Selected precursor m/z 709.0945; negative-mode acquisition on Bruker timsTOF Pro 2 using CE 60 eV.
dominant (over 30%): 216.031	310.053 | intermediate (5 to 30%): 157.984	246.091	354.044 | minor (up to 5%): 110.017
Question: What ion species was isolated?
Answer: [2M-H]-
Question: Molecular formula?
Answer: C13H13F4NO4S
Question: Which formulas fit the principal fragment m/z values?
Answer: 216.031 C6H9F3NO2S-, 157.984 C6H3FO2S-, 110.017 C6H3FO-
Question: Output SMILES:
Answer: O=C(O)c1ccc(F)c(S(=O)(=O)N2CCCC(C(F)(F)F)C2)c1
